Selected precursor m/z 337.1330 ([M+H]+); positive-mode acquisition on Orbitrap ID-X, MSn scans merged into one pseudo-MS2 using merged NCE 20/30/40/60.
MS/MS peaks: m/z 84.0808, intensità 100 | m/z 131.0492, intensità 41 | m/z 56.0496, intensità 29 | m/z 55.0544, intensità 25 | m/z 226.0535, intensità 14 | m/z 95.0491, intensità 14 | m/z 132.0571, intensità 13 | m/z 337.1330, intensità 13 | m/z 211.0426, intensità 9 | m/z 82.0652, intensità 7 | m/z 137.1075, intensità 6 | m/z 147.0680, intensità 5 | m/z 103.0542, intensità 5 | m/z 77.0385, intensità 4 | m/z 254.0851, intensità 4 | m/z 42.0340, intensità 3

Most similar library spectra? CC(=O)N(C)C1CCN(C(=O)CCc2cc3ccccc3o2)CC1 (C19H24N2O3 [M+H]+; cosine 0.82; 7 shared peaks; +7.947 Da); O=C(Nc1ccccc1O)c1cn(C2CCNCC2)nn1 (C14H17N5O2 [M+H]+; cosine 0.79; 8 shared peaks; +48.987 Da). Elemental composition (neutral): C15H20N4O3S. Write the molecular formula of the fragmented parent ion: C15H21N4O3S+. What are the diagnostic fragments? 84.0808 = tetrahydropyridinium (piperidine type), 77.0385 = phenyl. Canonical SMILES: O=S(C)(=O)c1cccc(OCc2cn(C3CCNCC3)nn2)c1.
